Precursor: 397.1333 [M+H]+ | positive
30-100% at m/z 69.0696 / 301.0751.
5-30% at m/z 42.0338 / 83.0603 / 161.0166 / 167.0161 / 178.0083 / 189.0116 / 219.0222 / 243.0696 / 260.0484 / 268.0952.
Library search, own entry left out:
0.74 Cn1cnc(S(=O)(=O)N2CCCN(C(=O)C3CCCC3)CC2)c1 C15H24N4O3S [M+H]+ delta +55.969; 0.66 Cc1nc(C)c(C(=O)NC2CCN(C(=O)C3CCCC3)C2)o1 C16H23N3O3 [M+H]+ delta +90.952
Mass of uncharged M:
396.1256
Neutral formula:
C20H20N4O3S
MS2 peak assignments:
301.0751 C14H13N4O2S+; 83.0603 C4H7N2+; 69.0696 C5H9+
Substructures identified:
amide, benzene ring, pyrazole, thiazole
Structure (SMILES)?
Cc1cc(NC(=O)C2CCCC2)n(-c2nc(-c3ccc4c(c3)OCO4)cs2)n1
Instrument:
Orbitrap ID-X, MSn scans merged into one pseudo-MS2
Which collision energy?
stepped or merged NCE 20/30/40/60
